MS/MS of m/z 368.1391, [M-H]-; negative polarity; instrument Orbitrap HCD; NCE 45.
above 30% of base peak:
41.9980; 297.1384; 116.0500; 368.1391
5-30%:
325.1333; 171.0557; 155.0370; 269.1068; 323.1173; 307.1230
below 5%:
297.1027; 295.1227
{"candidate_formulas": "C9H22F3N5O7 (-2.0 ppm), C16H24N3O5P (+2.8 ppm), C23H19N3O2 (-3.7 ppm); 36 CHNOPSFCl formulas within 5 ppm", "formula": "C23H19N3O2", "fragments": "297.1384 C21H17N2-, 116.0500 C8H6N-, 41.9980 CNO-"}
